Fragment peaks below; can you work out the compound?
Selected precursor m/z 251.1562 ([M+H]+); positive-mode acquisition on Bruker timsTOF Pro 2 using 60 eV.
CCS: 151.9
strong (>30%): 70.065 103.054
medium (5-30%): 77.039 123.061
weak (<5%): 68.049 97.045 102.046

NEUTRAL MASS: 250.1481
FRAGMENTS: 123.061 C8H8F+; 103.054 C8H7+; 77.039 C6H5+; 70.065 C4H8N+; 68.049 C4H6N+
FORMULA: C14H19FN2O
GROUPS: amide; secondary amine; benzene ring; pyrrolidine; aryl fluoride
SMILES: CN(CCc1ccccc1F)C(=O)C1CCCN1
NAME: N-[2-(2-fluorophenyl)ethyl]-N-methylpyrrolidine-2-carboxamide
